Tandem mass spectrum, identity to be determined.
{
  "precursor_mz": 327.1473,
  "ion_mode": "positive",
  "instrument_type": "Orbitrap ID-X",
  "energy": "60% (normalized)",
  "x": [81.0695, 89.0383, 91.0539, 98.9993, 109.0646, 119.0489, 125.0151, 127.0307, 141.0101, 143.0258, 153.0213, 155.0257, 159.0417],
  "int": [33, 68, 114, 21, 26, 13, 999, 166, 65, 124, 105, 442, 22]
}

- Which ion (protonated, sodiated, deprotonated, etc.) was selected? [M+H]+
- If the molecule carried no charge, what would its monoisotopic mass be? 326.1397
- Composition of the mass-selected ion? C16H24ClN2O3+
- What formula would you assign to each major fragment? 155.0257 C8H8ClO+; 127.0307 C7H8Cl+; 125.0151 C7H6Cl+
- Fragment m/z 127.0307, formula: C7H8Cl+
- Loss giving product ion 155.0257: C8H16N2O2
- Which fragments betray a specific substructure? 125.0151 = chlorobenzyl; 91.0539 = benzyl/tropylium
- Assigned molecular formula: C16H23ClN2O3
- Rings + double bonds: 6
- Key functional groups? methoxy; urea; benzene ring; aryl chloride
- Propose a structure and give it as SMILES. COc1ccc(Cl)cc1CN(C)C(=O)NC1CCCOCC1
